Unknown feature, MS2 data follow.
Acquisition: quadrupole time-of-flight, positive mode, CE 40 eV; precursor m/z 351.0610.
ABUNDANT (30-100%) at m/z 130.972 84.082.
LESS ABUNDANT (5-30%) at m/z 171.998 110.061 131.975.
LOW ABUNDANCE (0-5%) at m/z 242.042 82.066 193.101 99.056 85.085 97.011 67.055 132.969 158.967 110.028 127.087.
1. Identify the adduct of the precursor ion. [M+H]+
2. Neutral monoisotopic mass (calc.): 350.0526
3. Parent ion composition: C13H20ClN2O3S2+
4. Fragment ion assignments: 171.998 C7H7ClNS+; 130.972 C5H4ClS+; 110.061 C6H8NO+; 84.082 C5H10N+; 82.066 C5H8N+
5. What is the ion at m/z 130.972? C5H4ClS+
6. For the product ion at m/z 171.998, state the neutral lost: C6H13NO3S
7. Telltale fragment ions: 84.082 = tetrahydropyridinium (piperidine type)
8. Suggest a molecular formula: C13H19ClN2O3S2
9. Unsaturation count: 5
10. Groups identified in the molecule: amide; sulfonamide; piperidine; thiophene; aryl chloride
11. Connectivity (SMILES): CCS(=O)(=O)NC1CCN(C(=O)Cc2ccc(Cl)s2)CC1
